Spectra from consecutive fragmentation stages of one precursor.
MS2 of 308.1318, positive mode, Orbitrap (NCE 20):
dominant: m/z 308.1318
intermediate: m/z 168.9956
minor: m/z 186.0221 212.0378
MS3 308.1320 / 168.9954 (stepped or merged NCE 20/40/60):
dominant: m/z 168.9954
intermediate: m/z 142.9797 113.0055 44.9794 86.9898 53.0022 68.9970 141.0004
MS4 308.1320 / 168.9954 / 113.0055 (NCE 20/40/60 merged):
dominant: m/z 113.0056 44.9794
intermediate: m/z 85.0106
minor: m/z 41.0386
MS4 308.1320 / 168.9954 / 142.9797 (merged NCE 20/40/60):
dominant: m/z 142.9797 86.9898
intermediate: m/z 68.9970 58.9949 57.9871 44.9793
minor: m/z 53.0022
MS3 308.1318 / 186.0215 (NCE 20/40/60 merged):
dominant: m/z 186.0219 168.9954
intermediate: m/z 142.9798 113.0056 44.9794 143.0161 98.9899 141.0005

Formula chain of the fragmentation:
C16H22NO3S+, minus C9H17N gives C7H5O3S+, minus C2O2 gives C5H5OS+
C16H22NO3S+, minus C9H17N gives C7H5O3S+, minus C2H2 gives C5H3O3S+
C16H22NO3S+, minus C9H14 gives C7H8NO3S+
{"adduct": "[M+H]+", "formula": "C16H21NO3S", "smiles": "CC1CC2CCCCC2N1C(=O)c1scc2c1OCCO2"}
